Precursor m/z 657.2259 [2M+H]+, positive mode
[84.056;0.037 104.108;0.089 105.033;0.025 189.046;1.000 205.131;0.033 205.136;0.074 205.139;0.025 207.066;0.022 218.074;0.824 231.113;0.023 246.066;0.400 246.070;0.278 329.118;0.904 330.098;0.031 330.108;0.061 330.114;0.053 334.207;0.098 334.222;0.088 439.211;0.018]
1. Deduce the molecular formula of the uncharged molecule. C15H13FN6O2
2. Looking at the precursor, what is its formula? C30H27F2N12O4+
3. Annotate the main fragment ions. 189.046 C10H6FN2O+; 84.056 C3H6N3+
4. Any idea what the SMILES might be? O=C(CNC(=O)c1ccn(-c2cccc(F)c2)n1)Nc1cn[nH]c1
5. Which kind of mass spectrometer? Bruker timsTOF Pro 2
6. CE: 20/40/60 eV combined
